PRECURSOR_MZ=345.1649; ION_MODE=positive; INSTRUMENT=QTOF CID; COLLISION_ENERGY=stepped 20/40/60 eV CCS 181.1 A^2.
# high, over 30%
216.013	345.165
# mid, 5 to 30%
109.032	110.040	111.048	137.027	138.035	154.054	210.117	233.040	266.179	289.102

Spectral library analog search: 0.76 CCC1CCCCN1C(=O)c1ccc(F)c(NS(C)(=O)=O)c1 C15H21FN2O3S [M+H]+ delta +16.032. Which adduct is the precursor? [M+H]+. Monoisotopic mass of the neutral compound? 344.1570. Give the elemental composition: C16H25FN2O3S. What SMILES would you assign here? CC(C)CN(CC(C)C)C(=O)c1ccc(F)c(NS(C)(=O)=O)c1.
